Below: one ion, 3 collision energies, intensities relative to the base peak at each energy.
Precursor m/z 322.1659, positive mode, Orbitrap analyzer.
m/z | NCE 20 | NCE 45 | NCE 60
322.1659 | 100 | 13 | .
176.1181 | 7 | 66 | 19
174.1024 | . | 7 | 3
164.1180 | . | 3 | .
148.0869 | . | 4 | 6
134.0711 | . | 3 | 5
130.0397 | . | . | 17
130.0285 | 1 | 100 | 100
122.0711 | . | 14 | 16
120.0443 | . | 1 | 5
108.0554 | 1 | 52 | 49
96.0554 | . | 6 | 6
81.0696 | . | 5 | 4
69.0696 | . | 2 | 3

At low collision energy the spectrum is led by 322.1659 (C18H20N5O+); at high energy, 130.0285 (C8H4NO+) takes over.
- Which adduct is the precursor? [M+H]+
- Top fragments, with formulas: 176.1181 C10H14N3+, 130.0285 C8H4NO+, 122.0711 C6H8N3+, 108.0554 C5H6N3+
- Give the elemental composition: C18H19N5O
- Assigned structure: N#Cc1ccc(C(=O)NCC2CCN(c3ncccn3)CC2)cc1
